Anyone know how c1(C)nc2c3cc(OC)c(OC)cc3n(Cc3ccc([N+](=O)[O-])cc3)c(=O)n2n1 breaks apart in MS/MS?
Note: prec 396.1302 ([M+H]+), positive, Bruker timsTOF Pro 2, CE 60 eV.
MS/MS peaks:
Dominant (> 30 %): 78.0477 [C6H6+] / 217.0728 [C10H9N4O2+] / 245.0678 [C11H9N4O3+]
Intermediate (5–30 %): 146.0724 / 148.0514 / 188.0701 / 189.0775 / 199.0624 [C10H7N4O+] / 201.0770 [C10H9N4O+] / 216.0644 / 229.0727 [C11H9N4O2+] / 259.0834 [C12H11N4O3+]
CCS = 197.0
